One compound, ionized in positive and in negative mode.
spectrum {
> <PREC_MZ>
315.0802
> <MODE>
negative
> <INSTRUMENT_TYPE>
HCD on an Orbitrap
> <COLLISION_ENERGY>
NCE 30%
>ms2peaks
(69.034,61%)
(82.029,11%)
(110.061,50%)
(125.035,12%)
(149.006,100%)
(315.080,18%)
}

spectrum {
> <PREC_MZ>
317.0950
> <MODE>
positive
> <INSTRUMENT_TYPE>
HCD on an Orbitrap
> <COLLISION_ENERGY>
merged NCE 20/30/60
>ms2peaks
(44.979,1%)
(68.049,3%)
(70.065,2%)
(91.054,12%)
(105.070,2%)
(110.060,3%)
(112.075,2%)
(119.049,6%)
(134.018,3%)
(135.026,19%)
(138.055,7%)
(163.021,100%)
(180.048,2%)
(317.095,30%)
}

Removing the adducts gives 316.0875 from 315.0802 as [M-H]-, 316.0877 from 317.0950 as [M+H]+.
Predicted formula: C16H16N2O3S
Q: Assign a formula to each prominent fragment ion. from the [M-H]- precursor, 149.006 C8H5OS-; 110.061 C6H8NO-; 82.029 C4H4NO-; 69.034 C4H5O-
Report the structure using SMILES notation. Cc1noc(C)c1CC(=O)NCc1cc(-c2ccco2)cs1
